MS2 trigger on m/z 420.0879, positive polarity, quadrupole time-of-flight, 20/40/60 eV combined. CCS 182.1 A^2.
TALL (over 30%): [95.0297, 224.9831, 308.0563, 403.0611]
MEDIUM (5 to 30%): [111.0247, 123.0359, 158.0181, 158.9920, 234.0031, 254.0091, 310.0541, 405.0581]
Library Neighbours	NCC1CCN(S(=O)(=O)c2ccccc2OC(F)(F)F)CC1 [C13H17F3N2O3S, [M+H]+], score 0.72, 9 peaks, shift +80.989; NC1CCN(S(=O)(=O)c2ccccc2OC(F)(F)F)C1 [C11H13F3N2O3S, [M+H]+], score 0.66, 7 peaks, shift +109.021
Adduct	[M+NH4]+
Neutral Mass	402.0531
Candidate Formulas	C11H18ClF3O10 (0.0 ppm), C9H16F5N4O4PS (-2.3 ppm), C13H17F3N2O5S2 (+2.4 ppm), C17H16ClFO8 (+5.7 ppm); 258 CHNOPSFCl formulas within 10 ppm
Formula	C13H17F3N2O5S2
Smiles	CS(=O)(=O)NC1CCCN(S(=O)(=O)c2ccccc2OC(F)(F)F)C1
